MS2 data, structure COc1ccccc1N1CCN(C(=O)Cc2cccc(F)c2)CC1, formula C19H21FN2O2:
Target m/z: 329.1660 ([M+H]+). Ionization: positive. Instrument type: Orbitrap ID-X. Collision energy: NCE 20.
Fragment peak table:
up to 5%: m/z 140.0818	190.0894 [C11H11FN2+]
5 to 30%: m/z 193.1333 [C11H17N2O+]	206.0975 [C12H13FNO+]	286.1238 [C17H17FNO2+]
over 30%: m/z 329.1654 [C19H22FN2O2+]
